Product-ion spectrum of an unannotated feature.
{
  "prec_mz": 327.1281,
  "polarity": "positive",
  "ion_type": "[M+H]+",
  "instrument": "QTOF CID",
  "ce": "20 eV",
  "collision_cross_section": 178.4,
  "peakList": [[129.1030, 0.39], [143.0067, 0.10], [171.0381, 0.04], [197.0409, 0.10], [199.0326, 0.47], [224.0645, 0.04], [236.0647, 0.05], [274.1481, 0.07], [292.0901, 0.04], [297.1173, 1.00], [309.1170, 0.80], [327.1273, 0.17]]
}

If [M+H]+ is correct, the neutral compound is 327.1281 - 1.0073 = 326.1208 Da.
Elemental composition C16H20ClFN2O2 (+3.3 ppm, RDBE 7), picked from 54 formulas within 10 ppm.
Sub-formulas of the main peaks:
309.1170 C16H19ClFN2O+, loss of water (H2O)
297.1173 C15H19ClFN2O+, loss of formaldehyde (CH2O)
274.1481 C16H19FN2O+, loss of ClH2O
236.0647 C13H12ClFN+, loss of C3H9NO2
199.0326 C10H9ClFO+, loss of C6H12N2O
143.0067 C7H5ClF+, loss of C9H16N2O2
129.1030 C6H13N2O+, loss of C10H8ClFO
For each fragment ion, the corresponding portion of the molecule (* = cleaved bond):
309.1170 *CCC(NC1CCN(CC)C1=O)C(*)c1ccc(Cl)c(F)c1
199.0326 *C1CCOC1c1ccc(Cl)c(F)c1
143.0067 *C(*)c1ccc(Cl)c(F)c1
129.1030 *NC1CCN(CC)C1=O
Assigned: rac-3-{[(2R,3S)-2-(4-chloro-3-fluorophenyl)oxolan-3-yl]amino}-1-ethylpyrrolidin-2-one / C16H20ClFN2O2 / CCN1CCC(NC2CCOC2c2ccc(Cl)c(F)c2)C1=O
